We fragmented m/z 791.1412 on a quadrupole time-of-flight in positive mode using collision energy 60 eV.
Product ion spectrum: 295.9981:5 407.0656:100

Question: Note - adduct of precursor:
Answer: [2M+Na]+
Question: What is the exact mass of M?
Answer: 384.0755
Question: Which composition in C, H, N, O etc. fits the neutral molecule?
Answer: C17H15F3N2O3S
Question: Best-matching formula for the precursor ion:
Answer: C34H30F6N4NaO6S2+
